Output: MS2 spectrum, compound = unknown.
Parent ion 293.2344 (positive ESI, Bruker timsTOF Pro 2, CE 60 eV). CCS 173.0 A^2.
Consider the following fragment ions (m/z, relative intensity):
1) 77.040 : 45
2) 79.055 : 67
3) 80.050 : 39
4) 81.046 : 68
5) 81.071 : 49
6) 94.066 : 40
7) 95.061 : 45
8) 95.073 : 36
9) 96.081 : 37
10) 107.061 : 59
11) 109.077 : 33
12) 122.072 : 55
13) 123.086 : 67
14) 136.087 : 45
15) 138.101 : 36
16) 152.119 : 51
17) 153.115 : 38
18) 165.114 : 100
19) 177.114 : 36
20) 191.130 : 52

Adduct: [M+H]+
Formula: C16H28N4O
Smiles: CCc1nnc(N2CCCC(CO)(C(C)C)C2)nc1CC
